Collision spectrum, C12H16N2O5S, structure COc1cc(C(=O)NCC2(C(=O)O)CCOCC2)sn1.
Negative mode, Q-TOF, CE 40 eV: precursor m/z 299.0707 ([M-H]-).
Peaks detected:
```
65.9992: 38
81.9761: 1000
98.9773: 30
114.0021: 504
129.0547: 86
157.0079: 34
299.0693: 28
```
Collision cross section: 169.2
